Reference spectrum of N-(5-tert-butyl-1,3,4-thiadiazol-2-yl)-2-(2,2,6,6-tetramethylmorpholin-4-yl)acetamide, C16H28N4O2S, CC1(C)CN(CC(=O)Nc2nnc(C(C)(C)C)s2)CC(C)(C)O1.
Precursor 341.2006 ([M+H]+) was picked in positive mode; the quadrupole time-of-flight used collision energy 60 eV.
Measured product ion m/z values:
(70.0657 : 11) = C4H8N+
(75.0016 : 9)
(82.0654 : 10) = C5H8N+
(84.0812 : 42) = C5H10N+
(98.0969 : 37) = C6H12N+
(126.1280 : 91) = C8H16N+
(156.1386 : 100) = C9H18NO+
(158.0752 : 38) = C6H12N3S+
Collision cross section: 190.6
